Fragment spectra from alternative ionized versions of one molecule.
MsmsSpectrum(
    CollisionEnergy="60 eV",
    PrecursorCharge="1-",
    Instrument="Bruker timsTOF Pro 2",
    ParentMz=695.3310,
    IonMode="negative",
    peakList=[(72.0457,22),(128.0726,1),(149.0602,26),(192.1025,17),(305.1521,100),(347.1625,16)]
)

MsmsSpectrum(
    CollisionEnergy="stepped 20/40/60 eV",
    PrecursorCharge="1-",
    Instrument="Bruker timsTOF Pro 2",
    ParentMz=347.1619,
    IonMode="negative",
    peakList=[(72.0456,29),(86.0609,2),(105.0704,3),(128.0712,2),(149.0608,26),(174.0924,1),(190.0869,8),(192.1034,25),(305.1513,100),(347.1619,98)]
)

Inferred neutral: 348.1691 from 695.3310 as [2M-H]-; 348.1692 from 347.1619 as [M-H]-
Write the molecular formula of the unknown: C18H24N2O5
What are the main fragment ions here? from the [M-H]- precursor, 305.1513 C16H21N2O4-; 192.1034 C11H14NO2-; 190.0869 C11H12NO2-; 105.0704 C8H9-; 72.0456 C3H6NO-
Structure, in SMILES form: CCc1ccccc1C(=O)N1CCOC(CN(CC(=O)O)C(C)=O)C1
